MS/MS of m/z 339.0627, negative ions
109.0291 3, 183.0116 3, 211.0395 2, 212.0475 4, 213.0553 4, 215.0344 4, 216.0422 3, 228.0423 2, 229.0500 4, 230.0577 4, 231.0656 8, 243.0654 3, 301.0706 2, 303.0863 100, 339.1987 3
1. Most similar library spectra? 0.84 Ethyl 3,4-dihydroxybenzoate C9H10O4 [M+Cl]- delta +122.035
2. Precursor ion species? [M+Cl]-
3. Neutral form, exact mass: 304.0947
4. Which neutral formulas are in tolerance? C17H17FO2S (-0.1 ppm), C8H19F2N4O2PS (-0.5 ppm), C10H17N4O5P (-1.2 ppm), C8H20N2O8S (-2.4 ppm), C16H16O6 (-4.6 ppm); 30 CHNOPSFCl formulas within 5 ppm
5. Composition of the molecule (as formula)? C16H16O6
6. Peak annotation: 303.0863 C16H15O6-; 231.0656 C13H11O4-; 230.0577 C13H10O4-
7. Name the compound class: Ethers
8. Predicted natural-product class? Shikimates and Phenylpropanoids; Isoflavonoids
9. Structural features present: phenol; alcohol; benzene ring
10. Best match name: (R)-7-(Hydroxymethyl)-7,8-dihydro-6H-dibenzo[b,d]oxocine-3,7,10,11-tetraol
11. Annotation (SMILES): c12ccc(O)cc1OCC(O)(CO)Cc1cc(O)c(O)cc1-2
12. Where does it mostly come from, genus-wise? Biancaea
13. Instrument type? Orbitrap ID-X
14. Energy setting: NCE 15/20/60 merged
